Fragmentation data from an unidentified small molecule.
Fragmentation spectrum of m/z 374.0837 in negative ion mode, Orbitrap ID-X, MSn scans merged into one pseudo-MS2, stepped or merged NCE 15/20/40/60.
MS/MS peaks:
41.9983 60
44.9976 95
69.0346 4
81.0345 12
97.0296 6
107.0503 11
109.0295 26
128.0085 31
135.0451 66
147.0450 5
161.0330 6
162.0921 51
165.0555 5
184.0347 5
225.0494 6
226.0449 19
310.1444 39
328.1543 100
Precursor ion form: [M+Cl]-. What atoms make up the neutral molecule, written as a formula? C19H18ClN3O. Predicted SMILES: CC(NC(=O)Cc1cccn1-c1cccc(Cl)c1)c1cccnc1.
